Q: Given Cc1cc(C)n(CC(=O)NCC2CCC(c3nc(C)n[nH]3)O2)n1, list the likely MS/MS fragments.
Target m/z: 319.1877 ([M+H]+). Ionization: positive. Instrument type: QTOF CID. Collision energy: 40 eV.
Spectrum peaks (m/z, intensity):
strong (>30%): 109.0764 [C6H9N2+] 148.0874 [C8H10N3+]
medium (5-30%): 112.0511 [C4H6N3O+] 122.0717 [C6H8N3+] 137.0714 [C7H9N2O+] 165.1141 [C8H13N4+] 166.0979 [C8H12N3O+] 183.1245 [C8H15N4O+]
CCS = 176.7
